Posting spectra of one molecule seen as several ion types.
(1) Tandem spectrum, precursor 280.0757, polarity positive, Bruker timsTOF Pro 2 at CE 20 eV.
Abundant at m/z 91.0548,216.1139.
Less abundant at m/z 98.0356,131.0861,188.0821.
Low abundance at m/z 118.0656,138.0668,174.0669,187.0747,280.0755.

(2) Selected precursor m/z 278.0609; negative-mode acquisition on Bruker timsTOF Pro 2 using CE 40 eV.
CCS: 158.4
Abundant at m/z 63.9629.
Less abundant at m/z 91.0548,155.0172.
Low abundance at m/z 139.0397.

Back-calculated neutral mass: 279.0684 from 280.0757 as [M+H]+, 279.0682 from 278.0609 as [M-H]-.
{"formula": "C12H13N3O3S", "fragments": "from the [M+H]+ precursor, 98.0356 C3H4N3O+; 91.0548 C7H7+", "name": "3-phenylmethanesulfonyl-4-(prop-2-en-1-yl)-4,5-dihydro-1H-1,2,4-triazol-5-one", "smiles": "C=CCn1c(S(=O)(=O)Cc2ccccc2)n[nH]c1=O"}
